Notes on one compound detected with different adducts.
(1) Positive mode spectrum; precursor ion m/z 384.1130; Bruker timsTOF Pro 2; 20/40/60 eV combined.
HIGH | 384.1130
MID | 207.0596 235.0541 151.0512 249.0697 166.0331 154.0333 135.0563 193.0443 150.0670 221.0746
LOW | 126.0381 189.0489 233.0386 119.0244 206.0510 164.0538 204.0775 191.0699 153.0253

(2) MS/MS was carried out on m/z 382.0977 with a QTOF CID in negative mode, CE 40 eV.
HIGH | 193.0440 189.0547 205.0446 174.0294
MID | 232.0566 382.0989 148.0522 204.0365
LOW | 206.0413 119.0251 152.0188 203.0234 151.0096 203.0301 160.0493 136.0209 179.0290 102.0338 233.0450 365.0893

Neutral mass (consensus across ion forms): 383.1057 from 384.1130 as [M+H]+, 383.1050 from 382.0977 as [M-H]-
{"formula": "C18H17N5O3S", "fragments": "from the [M-H]- precursor, 205.0446 C10H9N2OS-; 193.0440 C9H9N2OS-; 174.0294 C8H4N3O2-; 148.0522 C7H6N3O-", "smiles": "COc1cc(-c2noc(CCc3nc(=O)c4c(C)c(C)sc4[nH]3)n2)ccn1"}
